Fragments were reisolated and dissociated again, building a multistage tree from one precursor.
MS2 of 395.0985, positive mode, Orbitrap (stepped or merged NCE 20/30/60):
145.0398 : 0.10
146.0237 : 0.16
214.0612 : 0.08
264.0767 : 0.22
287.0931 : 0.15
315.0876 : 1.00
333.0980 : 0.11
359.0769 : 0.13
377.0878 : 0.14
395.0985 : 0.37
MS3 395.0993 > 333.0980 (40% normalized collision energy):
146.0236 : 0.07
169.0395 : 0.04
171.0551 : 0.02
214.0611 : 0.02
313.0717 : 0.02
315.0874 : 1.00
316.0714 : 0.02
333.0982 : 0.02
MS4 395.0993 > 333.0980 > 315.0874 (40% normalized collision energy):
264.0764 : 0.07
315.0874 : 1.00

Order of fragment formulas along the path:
C19H15N4O6+ -(CH2O3)-> C18H13N4O3+ -(H2O)-> C18H11N4O2+
Precursor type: [M+H]+
Predicted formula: C19H14N4O6
Deduced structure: O=C(O)c1cc(Nc2ccccc2C(=O)O)nc(Nc2ccccc2C(=O)O)n1
